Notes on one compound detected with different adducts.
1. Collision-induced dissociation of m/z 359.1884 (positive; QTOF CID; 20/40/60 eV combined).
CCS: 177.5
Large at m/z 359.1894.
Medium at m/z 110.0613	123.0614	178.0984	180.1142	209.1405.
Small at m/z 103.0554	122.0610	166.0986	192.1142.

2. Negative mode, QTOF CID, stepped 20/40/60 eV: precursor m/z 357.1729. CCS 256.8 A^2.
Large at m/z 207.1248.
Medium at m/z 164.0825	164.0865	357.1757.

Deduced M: 358.1811 from 359.1884 as [M+H]+; 358.1802 from 357.1729 as [M-H]-.
formula	C19H23FN4O2
fragments	from the [M-H]- precursor, 207.1248 C10H15N4O-, 164.0865 C10H11FN-, 164.0825 C8H10N3O-
smiles	Cc1ccc(F)c(CC(=O)N2CCC(c3cc(O)nc(N(C)C)n3)C2)c1
